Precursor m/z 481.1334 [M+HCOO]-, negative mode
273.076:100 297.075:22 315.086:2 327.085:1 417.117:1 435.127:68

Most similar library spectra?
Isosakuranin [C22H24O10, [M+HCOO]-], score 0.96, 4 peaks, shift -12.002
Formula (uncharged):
C21H24O10
Annotate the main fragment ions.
435.127 C21H23O10-, 297.075 C17H13O5-, 273.076 C15H13O5-
So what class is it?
Phenylpropanoids and polyketides > Flavonoids > Flavonoid glycosides
Biosynthesis-based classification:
Shikimates and Phenylpropanoids / Flavonoids / Chalcones
What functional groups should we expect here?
ketone; phenol; alcohol; glycoside; benzene ring
Identify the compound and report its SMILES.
O=C(CCc1ccc(O)cc1)c1c(O)cc(OC2OC(CO)C(O)C(O)C2O)cc1O
Common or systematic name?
Trilobatin
Natural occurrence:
Lithocarpus polystachyus, Lithocarpus litseifolius, Lithocarpus pachyphyllus, Balanophora tobiracola and 1 more
Which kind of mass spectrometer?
Orbitrap ID-X
CE:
20% (normalized)
